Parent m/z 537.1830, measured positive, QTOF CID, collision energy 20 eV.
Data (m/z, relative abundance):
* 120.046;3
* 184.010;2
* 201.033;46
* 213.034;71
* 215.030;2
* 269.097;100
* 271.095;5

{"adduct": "[2M+H]+", "formula": "C12H16N2O3S", "fragments": "201.033 C7H9N2O3S+", "rdbe": "6", "smiles": "S(=O)(=O)(NCC1CC1C)c1cccc(C(N)=O)c1"}
